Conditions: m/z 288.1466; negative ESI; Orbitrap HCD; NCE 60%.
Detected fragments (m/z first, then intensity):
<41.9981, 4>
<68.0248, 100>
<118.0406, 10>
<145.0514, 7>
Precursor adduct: [M-H]-. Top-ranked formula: C14H19N5O2. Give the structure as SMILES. CC(C)(O)C(C)(C)NC(=O)c1ccc(-n2cncn2)nc1. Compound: N-(3-hydroxy-2,3-dimethylbutan-2-yl)-6-(1H-1,2,4-triazol-1-yl)pyridine-3-carboxamide.
